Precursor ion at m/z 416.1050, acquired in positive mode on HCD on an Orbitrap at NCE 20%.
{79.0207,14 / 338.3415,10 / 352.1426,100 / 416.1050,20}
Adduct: [M+Na]+
Proposed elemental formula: C18H20FN3O4S
So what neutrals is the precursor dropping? O2S (sulfur dioxide) to 352.1426
Give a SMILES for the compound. CCOc1ccccc1C(=O)NCCN1c2cc(F)ccc2N(C)S1(=O)=O
